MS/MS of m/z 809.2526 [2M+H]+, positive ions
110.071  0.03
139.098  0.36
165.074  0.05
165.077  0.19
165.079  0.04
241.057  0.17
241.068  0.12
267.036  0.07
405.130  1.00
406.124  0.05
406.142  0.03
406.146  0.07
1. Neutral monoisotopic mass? 404.1231
2. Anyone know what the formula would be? C18H18F2N6OS
3. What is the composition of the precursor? C36H37F4N12O2S2+
4. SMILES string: Cc1nc(NC(=O)NCc2nnc3n2CCC3)sc1Cc1ccc(F)cc1F
5. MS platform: Bruker timsTOF Pro 2
6. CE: 20/40/60 eV combined
7. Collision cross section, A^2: 287.4
